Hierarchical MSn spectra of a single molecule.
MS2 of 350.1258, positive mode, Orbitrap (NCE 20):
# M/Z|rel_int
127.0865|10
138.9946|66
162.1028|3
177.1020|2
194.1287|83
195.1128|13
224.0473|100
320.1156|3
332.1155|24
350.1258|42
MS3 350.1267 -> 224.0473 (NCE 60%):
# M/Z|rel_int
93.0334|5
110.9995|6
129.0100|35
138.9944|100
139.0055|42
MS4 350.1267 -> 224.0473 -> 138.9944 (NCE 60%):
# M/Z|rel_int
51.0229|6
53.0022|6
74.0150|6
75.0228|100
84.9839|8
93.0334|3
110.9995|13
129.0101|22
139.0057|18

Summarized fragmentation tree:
C17H21ClN3O3+ -(C6H10N2O)-> C11H11ClNO2+ -(C4H7NO)-> C7H4ClO+
- Which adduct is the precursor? [M+H]+
- Elemental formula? C17H20ClN3O3
- What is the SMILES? COCCn1cc(C2OCCC2NC(=O)c2ccc(Cl)cc2)cn1
